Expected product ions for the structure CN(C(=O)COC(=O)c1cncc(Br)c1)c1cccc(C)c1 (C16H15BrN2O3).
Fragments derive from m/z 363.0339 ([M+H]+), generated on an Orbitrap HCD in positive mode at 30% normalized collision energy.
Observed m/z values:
# large (>30%)
183.939 [C6H3BrNO+], 201.950 [C6H5BrNO2+]
# medium (5-30%)
122.096 [C8H12N+], 134.096 [C9H12N+], 162.092 [C10H12NO+], 241.945 [C8H5BrNO3+], 363.034 [C16H16BrN2O3+]
# small (<5%)
147.068 [C9H9NO+]
